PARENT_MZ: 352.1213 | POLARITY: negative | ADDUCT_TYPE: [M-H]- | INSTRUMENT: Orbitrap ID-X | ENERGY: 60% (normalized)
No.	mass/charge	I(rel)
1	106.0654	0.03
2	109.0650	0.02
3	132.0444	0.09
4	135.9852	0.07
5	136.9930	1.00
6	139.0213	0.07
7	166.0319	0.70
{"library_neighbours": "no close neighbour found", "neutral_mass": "353.1297", "formula": "C17H23NO5S", "precursor_ion": "C17H22NO5S-", "fragments": "166.0319 C8H8NOS-, 139.0213 C7H7OS-, 136.9930 C6H3NOS-, 135.9852 C6H2NOS-, 132.0444 C8H6NO-", "rdbe": "7", "class": "Thiophenes / Thiophene carboxylic acids and derivatives", "smiles": "c1(C(=O)OC)cc(CCC)sc1NC(=O)C1CCCCC1C(=O)O"}
